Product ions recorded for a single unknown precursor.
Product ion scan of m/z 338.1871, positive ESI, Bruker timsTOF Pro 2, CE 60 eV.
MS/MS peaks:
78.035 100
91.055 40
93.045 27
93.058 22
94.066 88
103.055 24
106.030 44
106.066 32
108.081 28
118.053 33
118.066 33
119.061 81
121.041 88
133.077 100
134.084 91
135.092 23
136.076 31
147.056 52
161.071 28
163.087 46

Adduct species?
[M+H]+
Calculate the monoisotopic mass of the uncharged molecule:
337.1790
The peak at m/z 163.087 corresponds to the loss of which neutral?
C11H13NO
Which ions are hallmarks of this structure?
91.055 = benzyl/tropylium
Candidate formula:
C20H23N3O2
Calculate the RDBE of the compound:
11
Enter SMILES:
CC1CN(C(=O)c2ccc(NC3CC3)nc2)CC(c2ccccc2)O1
